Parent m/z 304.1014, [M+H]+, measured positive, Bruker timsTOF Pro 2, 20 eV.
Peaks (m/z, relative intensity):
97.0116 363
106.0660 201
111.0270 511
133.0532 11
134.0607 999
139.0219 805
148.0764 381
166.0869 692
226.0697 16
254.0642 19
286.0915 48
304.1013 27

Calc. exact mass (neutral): 303.0929. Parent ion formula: C16H18NO3S+. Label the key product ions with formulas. 286.0915 C16H16NO2S+; 166.0869 C9H12NO2+; 148.0764 C9H10NO+; 139.0219 C7H7OS+; 134.0607 C8H8NO+; 111.0270 C6H7S+; 106.0660 C7H8N+; 97.0116 C5H5S+. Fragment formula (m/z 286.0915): C16H16NO2S+. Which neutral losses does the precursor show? H2O (water) to 286.0915. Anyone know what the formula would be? C16H17NO3S. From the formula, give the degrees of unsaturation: 9. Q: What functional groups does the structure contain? ester, amide, methoxy, benzene ring, thiophene. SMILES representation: COC(=O)Cc1ccccc1NC(=O)CCc1ccsc1.
